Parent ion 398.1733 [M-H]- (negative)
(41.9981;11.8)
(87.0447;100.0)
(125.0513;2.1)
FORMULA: C18H26FN3O6
FRAGMENTS: 87.0447 C4H7O2-; 41.9981 CNO-
DIAGNOSTIC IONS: 41.9981 = cyanate
RDBE: 7
CLASS: Pyrimidine 2-deoxyribonucleosides
NAME: Mericitabine
SMILES: CC(C)C(=O)OCC1OC(n2ccc(N)nc2=O)C(C)(F)C1OC(=O)C(C)C
INSTRUMENT: Orbitrap ID-X
COLLISION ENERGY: NCE 60%
